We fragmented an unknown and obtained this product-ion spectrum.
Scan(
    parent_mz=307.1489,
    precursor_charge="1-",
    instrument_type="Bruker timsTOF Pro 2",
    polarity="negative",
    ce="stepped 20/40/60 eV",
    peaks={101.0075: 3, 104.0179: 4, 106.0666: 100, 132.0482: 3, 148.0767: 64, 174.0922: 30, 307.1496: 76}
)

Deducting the [M-H]- adduct from the precursor gives 307.1489 + 1.0073 = 308.1562 Da.
Elemental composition C16H24N2O2S (+1.1 ppm, RDBE 6), picked from 28 formulas within 10 ppm.
Assigned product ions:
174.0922 C11H12NO-, loss of C5H11NOS
148.0767 C9H10NO-, loss of C7H13NOS
132.0482 C5H10NOS-, loss of C11H13NO
106.0666 C7H8N-, loss of C9H15NO2S
104.0179 C3H6NOS-, loss of C13H17NO
Fragment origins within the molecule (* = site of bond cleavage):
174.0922 *C(C)CC(=O)Nc1cccc(C)c1
148.0767 *CC(=O)Nc1cccc(C)c1
132.0482 *NCC1(O)CCSC1
106.0666 *Nc1cccc(C)c1
Solution: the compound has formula C16H24N2O2S and SMILES Cc1cccc(NC(=O)CC(C)NCC2(O)CCSC2)c1.
